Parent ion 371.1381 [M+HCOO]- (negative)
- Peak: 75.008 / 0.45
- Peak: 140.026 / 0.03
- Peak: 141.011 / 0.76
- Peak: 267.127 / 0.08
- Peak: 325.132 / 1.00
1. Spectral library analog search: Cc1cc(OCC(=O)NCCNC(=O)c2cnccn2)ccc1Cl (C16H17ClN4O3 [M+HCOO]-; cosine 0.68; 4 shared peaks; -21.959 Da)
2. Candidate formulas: C16H23ClN2O3 (+0.5 ppm), C14H28ClO4P (-4.5 ppm), C19H19FN2O2 (-9.7 ppm); 43 CHNOPSFCl formulas within 10 ppm
3. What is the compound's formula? C16H23ClN2O3
4. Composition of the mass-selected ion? C17H24ClN2O5-
5. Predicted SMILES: Cc1cc(OCC(=O)NCC2(O)CCN(C)CC2)ccc1Cl
6. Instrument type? Bruker timsTOF Pro 2
7. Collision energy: 20/40/60 eV combined
8. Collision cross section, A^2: 186.2
